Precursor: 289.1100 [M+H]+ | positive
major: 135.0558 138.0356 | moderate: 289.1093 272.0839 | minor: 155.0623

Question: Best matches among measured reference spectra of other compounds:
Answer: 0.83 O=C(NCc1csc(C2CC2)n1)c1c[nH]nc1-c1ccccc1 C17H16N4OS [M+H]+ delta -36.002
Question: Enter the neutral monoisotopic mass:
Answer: 288.1023
Question: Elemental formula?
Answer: C14H13FN4O2
Question: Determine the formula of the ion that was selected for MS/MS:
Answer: C14H14FN4O2+
Question: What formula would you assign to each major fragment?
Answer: 272.0839 C14H11FN3O2+, 138.0356 C7H5FNO+, 135.0558 C7H7N2O+
Question: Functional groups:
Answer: amide, benzene ring, pyrazole, aryl fluoride
Question: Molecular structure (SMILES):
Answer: NC(=O)c1ccc(NC(=O)c2cc(C3CC3)[nH]n2)cc1F
Question: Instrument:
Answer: Bruker timsTOF Pro 2
Question: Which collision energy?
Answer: 20 eV
Question: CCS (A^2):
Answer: 170.6
